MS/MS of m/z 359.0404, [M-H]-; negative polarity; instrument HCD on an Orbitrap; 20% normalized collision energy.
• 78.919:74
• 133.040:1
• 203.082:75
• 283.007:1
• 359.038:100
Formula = C17H17BrN2O2
Fragments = 203.082 C11H11N2O2-, 78.919 Br-
Class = Benzenoids > Benzene and substituted derivatives > Anilides
Smiles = CCCC(=O)Nc1cccc(NC(=O)c2ccccc2Br)c1
